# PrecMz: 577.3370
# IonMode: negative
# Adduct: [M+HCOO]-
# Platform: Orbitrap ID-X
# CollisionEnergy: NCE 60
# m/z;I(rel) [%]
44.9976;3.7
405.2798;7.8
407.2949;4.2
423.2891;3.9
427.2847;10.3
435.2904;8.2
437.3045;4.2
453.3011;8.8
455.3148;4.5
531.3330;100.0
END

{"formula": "C31H48O7", "smiles": "COC(=O)C1(C)CCC2(C(=O)O)CCC3(C)C(=CCC4C5(C)CC(O)C(O)C(C)(CO)C5CCC43C)C2C1", "name": "Phytolaccagenin"}
